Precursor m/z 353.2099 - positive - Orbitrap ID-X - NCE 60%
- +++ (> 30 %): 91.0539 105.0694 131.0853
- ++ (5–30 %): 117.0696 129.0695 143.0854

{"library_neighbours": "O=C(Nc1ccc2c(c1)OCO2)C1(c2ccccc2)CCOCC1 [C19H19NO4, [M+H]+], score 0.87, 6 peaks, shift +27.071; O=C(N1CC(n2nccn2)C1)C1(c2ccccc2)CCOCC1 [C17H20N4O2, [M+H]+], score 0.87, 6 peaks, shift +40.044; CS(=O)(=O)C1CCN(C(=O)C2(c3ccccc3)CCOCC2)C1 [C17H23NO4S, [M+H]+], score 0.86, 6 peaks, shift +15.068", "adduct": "[M+H-2H2O]+", "neutral_mass": "388.2250", "formula": "C23H32O5", "fragments": "131.0853 C10H11+, 129.0695 C10H9+, 117.0696 C9H9+, 105.0694 C8H9+, 91.0539 C7H7+", "diagnostic_ions": "91.0539 = benzyl/tropylium", "name": "Bimatoprost Acid", "smiles": "O=C(O)CCCC=CCC1C(O)CC(O)C1C=CC(O)CCc1ccccc1"}
